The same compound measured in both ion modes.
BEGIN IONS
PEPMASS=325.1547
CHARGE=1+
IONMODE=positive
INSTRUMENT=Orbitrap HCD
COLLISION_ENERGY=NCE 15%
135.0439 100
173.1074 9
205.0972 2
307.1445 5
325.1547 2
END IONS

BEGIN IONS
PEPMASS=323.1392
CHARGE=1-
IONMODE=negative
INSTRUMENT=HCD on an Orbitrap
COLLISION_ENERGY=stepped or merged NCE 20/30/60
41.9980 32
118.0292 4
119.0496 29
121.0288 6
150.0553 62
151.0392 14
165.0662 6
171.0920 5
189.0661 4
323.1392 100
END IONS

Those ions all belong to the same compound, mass 324.1474 from 325.1547 as [M+H]+; 324.1465 from 323.1392 as [M-H]-.
FORMULA	C19H20N2O3
FRAGMENTS	from the [M-H]- precursor, 171.0920 C11H11N2-, 150.0553 C8H8NO2-, 121.0288 C7H5O2-, 119.0496 C8H7O-, 41.9980 CNO-
SMILES	CCC1=NN(C(=O)c2ccc(OC)cc2)C(O)(c2ccccc2)C1
